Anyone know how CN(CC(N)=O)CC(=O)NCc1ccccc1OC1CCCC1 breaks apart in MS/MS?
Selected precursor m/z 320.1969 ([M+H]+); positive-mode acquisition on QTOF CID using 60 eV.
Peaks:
77.039:55 79.055:30 101.071:3 107.050:100
